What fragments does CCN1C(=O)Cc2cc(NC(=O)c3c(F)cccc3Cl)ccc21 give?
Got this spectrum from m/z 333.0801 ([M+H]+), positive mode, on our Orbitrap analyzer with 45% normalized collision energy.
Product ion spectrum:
333.0809:11[C17H15ClFN2O2+] 315.0704:10[C17H13ClFN2O+] 178.0863:17 176.0942:3[C10H12N2O+] 175.0866:39[C10H11N2O+] 160.0755:6[C10H10NO+] 157.0394:3[C9H5N2O+] 156.9849:100[C7H3ClFO+] 150.0547:4 147.0550:4[C8H7N2O+]
